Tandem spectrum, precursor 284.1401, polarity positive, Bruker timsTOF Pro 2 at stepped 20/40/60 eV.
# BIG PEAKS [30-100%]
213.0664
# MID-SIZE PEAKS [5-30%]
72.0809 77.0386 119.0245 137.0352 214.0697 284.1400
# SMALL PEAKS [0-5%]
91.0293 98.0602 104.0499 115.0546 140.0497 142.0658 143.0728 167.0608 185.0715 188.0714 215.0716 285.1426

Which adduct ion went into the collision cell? [M+H]+
Candidate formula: C16H17N3O2
Annotated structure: O=C(Nc1ccnc(Oc2ccccc2)c1)N1CCCC1
